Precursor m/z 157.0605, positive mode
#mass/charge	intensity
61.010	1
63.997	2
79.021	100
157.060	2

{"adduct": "[M+H]+", "formula": "C6H8N2O3", "instrument": "Orbitrap ID-X", "collision_energy": "20% (normalized)"}
